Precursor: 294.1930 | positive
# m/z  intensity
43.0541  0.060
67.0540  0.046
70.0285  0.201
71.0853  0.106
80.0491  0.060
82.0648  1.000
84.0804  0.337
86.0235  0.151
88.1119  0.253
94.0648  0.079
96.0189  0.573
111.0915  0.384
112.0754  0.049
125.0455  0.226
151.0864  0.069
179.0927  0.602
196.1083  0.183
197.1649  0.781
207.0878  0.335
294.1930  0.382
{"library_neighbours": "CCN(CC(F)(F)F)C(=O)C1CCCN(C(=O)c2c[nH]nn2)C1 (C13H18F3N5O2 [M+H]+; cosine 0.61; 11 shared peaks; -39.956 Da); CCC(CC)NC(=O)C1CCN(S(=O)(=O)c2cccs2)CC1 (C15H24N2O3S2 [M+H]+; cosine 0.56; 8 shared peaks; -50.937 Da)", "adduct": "[M+H]+", "neutral_mass": "293.1852", "candidate_formulas": "C14H23N5O2 (+1.9 ppm), C11H24FN5O3 (-2.0 ppm), C14H31NOS2 (+3.5 ppm), C12H28N3O3P (-3.8 ppm); 6 CHNOPSFCl formulas within 5 ppm", "formula": "C14H23N5O2", "rdbe": "6", "groups": "amide; piperidine", "smiles": "CC(C)C(C)NC(=O)C1CCN(C(=O)c2cn[nH]n2)CC1", "instrument": "Orbitrap ID-X", "collision_energy": "NCE 20/30/60 merged"}
